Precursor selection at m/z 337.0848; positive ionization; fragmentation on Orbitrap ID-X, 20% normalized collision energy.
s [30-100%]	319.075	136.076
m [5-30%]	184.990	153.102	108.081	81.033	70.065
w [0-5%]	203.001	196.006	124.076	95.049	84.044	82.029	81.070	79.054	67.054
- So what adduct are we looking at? [M+H]+
- Formula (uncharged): C15H16N2O5S
- Proposed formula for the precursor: C15H17N2O5S+
- Neutral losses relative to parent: H2O (water) to 319.075
- How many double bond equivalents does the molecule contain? 9
- Propose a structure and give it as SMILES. Cc1cc(C2CCCN2S(=O)(=O)c2ccccc2C(=O)O)on1
